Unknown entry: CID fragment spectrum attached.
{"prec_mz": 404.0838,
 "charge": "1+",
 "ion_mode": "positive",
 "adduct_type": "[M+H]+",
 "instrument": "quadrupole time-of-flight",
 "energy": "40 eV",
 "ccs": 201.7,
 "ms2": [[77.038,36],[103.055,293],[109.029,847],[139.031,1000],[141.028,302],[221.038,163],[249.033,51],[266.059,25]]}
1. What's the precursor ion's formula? C19H19ClN3O3S+
2. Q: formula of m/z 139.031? C8H8Cl+
3. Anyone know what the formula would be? C19H18ClN3O3S
4. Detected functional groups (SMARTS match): amide; benzene ring; furan; thiazole; aryl chloride
5. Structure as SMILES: C(C(=O)NC(C)c1ccc(Cl)cc1)c1csc(NC(=O)c2ccoc2C)n1
